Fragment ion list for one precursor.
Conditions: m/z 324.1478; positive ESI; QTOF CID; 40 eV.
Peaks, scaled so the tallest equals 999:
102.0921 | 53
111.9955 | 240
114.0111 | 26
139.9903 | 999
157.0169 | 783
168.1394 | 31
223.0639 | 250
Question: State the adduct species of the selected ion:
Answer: [M+H]+
Question: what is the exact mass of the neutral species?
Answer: 323.1401
Question: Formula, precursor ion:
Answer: C16H23ClN3O2+
Question: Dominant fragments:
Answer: 223.0639 C11H12ClN2O+; 157.0169 C6H6ClN2O+; 139.9903 C6H3ClNO+
Question: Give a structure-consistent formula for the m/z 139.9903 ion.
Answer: C6H3ClNO+
Question: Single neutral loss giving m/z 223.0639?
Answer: C5H11NO
Question: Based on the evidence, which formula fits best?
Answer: C16H22ClN3O2
Question: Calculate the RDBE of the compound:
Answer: 7
Question: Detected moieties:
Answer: amide; methoxy; tertiary amine; pyridine; pyrrolidine; aryl chloride
Question: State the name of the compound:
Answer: 5-chloro-N-[(1R,2S)-2-(3-methoxypyrrolidin-1-yl)cyclopentyl]pyridine-3-carboxamide
Question: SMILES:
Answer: COC1CCN(C2CCCC2NC(=O)c2cncc(Cl)c2)C1
